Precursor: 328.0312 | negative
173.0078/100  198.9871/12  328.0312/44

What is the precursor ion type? [M-H]-. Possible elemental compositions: C16H12ClN3OS (-1.5 ppm), C18H13Cl2NO (+3.2 ppm), C9H8F5N5OS (+4.6 ppm); 45 CHNOPSFCl formulas within 5 ppm. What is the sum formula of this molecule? C16H12ClN3OS. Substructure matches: amide; benzene ring; pyridine; thiazole; aryl chloride. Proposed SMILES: Cc1sc(NC(=O)c2cccnc2Cl)nc1-c1ccccc1. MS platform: Orbitrap ID-X. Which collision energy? NCE 20%.
